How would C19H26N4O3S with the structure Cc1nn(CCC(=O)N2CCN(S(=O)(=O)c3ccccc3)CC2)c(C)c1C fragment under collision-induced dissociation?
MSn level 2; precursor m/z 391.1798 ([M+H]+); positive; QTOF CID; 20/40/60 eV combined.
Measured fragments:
**big peaks (>30%)** 111.092, 165.103, 391.181
**mid-size peaks (5-30%)** 123.092, 227.085, 281.096
**small peaks (<5%)** 77.039, 85.076, 86.084
CCS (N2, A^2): 184.7
